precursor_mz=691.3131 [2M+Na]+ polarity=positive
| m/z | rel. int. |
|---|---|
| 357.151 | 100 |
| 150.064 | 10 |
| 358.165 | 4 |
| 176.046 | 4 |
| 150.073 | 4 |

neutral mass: 334.1617
formula: C14H21F3N4O2
precursor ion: C28H42F6N8NaO4+
fragments: 150.064 C5H9N3NaO+
rdbe: 5
smiles: COc1cc(NC(=O)NC2CCCCC2CC(F)(F)F)nn1C
instrument: Bruker timsTOF Pro 2
collision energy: 60 eV
ccs: 264.1
